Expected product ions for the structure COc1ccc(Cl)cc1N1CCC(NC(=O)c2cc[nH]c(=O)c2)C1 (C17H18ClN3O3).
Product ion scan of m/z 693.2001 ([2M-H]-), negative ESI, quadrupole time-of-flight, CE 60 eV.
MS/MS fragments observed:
346.097:1.00 <C17H17ClN3O3->
137.035:0.16 <C6H5N2O2->
94.029:0.09 <C5H4NO->
151.052:0.05 <C7H7N2O2->
194.037:0.04 <C10H9ClNO->
Collision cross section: 255.3
